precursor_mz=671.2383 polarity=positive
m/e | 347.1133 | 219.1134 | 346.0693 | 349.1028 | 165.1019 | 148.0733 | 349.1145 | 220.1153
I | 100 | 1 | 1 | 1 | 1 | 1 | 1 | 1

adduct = [2M+Na]+
neutral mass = 324.1241
formula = C16H21ClN2O3
fragments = 347.1133 C16H21ClN2NaO3+
groups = amide, benzene ring, piperidine, aryl chloride
smiles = CC1CCN(C(=O)C(C)Oc2cccc(Cl)c2)C(C(N)=O)C1
instrument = Bruker timsTOF Pro 2
collision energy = 20/40/60 eV combined
ccs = 251.1
